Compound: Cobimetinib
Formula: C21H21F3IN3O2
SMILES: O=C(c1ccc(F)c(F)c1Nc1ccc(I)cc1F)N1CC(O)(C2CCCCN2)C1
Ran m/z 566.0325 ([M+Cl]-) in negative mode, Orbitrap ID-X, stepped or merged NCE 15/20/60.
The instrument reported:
strong (>30%): 126.9045 530.0537
medium (5-30%): 235.9370 293.1095 404.9702 566.0298
weak (<5%): 384.9627
